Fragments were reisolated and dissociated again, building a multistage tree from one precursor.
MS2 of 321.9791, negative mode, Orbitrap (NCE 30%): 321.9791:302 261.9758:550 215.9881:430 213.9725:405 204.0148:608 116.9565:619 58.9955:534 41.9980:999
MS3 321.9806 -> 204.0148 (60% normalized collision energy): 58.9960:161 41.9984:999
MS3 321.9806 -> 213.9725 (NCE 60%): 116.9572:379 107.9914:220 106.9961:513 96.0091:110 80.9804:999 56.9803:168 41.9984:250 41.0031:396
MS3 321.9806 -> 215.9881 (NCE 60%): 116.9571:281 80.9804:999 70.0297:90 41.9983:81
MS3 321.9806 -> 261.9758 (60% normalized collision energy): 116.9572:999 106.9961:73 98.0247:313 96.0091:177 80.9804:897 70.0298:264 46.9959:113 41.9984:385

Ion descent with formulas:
C11H13ClNO2S3- -(C4H3ClS)-> C7H10NO2S2-
C11H13ClNO2S3- -(C3H8S2)-> C8H5ClNO2S-
C11H13ClNO2S3- -(C3H6S2)-> C8H7ClNO2S-
C11H13ClNO2S3- -(C2H4S)-> C9H9ClNO2S2-
Anyone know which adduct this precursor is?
[M-H]-
What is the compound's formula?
C11H14ClNO2S3
Name:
5-Chloro-N-[(6-hydroxy-1,4-dithiepan-6-yl)methyl]thiophene-2-carboxamide
Top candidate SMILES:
O=C(NCC1(O)CSCCSC1)c1ccc(Cl)s1
